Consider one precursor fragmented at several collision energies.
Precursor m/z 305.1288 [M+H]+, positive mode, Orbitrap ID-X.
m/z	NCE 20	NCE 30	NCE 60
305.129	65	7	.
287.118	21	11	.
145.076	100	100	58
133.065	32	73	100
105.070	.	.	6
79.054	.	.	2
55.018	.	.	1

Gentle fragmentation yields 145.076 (C9H9N2+) as the main ion, while stronger fragmentation makes 133.065 (C9H9O+) the main ion.
FRAGMENTS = 287.118 C19H15N2O+, 145.076 C9H9N2+, 133.065 C9H9O+
FORMULA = C19H16N2O2
SMILES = O=C(Cc1ccc2c(c1)CCO2)Nc1cccc2cccnc12
